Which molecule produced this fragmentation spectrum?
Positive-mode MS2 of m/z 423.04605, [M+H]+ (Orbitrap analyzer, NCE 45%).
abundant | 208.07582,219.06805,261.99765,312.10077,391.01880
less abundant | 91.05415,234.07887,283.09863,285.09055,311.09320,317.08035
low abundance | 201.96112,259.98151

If [M+H]+ is correct, the neutral compound is 423.04605 - 1.0073 = 422.0388 Da.
Allowing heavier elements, C20H15BrN4O2 fits at +2.2 ppm (RDBE 15).
Top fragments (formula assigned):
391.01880 C19H12BrN4O+, loss of methanol (CH4O)
312.10077 C19H12N4O+, loss of CH4BrO
311.09320 C19H11N4O+, loss of CH5BrO
283.09863 C18H11N4+, loss of C2H5BrO2
91.05415 C7H7+, loss of C13H9BrN4O2
The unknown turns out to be METHYL 2-({6-BROMO-2-PHENYLIMIDAZO[1,2-A]PYRAZIN-3-YL}AMINO)BENZOATE; its formula is C20H15BrN4O2 and its SMILES is c1(Nc2c(-c3ccccc3)nc3cnc(Br)cn23)ccccc1C(=O)OC.
